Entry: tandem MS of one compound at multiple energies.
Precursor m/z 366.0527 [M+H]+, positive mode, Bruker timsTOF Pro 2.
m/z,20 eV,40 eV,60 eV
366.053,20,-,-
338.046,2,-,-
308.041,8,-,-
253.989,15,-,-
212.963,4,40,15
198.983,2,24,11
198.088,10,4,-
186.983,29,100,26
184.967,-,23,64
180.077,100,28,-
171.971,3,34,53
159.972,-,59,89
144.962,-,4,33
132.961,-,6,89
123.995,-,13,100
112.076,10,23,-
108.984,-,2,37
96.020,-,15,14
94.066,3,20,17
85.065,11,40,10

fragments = 212.963 C8H3Cl2N2O+; 186.983 C7H5Cl2N2+; 184.967 C7H3Cl2N2+; 144.962 C6H3Cl2+; 108.984 C6H2Cl+; 85.065 C5H9O+
formula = C15H13Cl2N5O2
smiles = CC1(Cn2cc(-c3nc(-c4c(Cl)cccc4Cl)no3)nn2)COC1
